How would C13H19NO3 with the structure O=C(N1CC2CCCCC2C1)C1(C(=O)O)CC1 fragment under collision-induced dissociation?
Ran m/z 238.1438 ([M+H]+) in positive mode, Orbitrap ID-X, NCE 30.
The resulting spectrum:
MZ	rel_int %	assignment
69.033	2	C4H5O+
95.013	4	C5H3O2+
97.028	34	C5H5O2+
107.085	4	C8H11+
109.101	3	C8H13+
113.023	18	C5H5O3+
114.055	3	C5H8NO2+
122.096	2	C8H12N+
124.112	6	C8H14N+
126.128	3	C8H16N+
152.107	33	C9H14NO+
202.122	5	C13H16NO+
220.133	100	C13H18NO2+
238.144	13	C13H20NO3+
